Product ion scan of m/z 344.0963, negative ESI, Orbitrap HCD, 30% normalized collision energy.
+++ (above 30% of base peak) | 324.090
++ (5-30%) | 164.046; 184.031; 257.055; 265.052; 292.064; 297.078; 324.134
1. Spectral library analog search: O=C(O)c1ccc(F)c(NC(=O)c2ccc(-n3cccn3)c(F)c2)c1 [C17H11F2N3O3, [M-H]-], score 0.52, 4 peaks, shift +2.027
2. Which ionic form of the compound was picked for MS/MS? [M-H]-
3. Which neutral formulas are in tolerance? C12H18F3NO7 (+0.1 ppm), C16H13F2N5O2 (-0.4 ppm), C13H14F3N5O3 (-3.8 ppm); 38 CHNOPSFCl formulas within 5 ppm
4. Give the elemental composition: C16H13F2N5O2
5. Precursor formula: C16H12F2N5O2-
6. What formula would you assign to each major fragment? 324.090 C16H11FN5O2-, 297.078 C15H10FN4O2-, 292.064 C15H7FN5O-, 184.031 C10H3FN3-
7. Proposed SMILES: COC(=O)c1cnn(-c2cc(Nc3c(F)cccc3F)ncn2)c1C
